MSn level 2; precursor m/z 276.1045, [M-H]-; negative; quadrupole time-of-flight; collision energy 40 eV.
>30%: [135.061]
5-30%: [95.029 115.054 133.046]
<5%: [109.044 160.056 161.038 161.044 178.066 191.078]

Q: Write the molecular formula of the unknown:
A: C15H16FNO3
Q: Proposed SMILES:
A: O=C(O)C1CCN(C(=O)C2CC2c2cccc(F)c2)C1
